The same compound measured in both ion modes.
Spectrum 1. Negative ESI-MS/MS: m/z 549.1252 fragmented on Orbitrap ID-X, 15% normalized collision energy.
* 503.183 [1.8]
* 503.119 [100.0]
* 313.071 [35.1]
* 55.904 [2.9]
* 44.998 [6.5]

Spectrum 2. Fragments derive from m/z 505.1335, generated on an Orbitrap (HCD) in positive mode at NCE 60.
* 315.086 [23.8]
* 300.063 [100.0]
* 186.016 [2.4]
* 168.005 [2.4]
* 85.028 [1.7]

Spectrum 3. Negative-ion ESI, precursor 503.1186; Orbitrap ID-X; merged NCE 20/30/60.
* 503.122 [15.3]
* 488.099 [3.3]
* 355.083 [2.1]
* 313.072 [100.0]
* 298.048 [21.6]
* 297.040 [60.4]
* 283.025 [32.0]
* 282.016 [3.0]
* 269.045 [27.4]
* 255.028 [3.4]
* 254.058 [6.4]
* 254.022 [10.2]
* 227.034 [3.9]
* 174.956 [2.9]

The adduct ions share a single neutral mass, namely 504.1270 from 549.1252 as [M+HCOO]-; 504.1262 from 505.1335 as [M+H]+; 504.1259 from 503.1186 as [M-H]-.
FORMULA	C24H24O12
FRAGMENTS	from the [M+HCOO]- precursor, 503.119 C24H23O12-, 313.071 C17H13O6-, 44.998 CHO2-
NP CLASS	Shikimates and Phenylpropanoids / Flavonoids / Flavones
SMILES	COC(=O)C1OC(Oc2cc3oc(-c4ccc(OC)cc4)cc(=O)c3c(O)c2OC)C(O)C(O)C1O
NAME	Comanthosid A
REPORTED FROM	Comanthosphace japonica
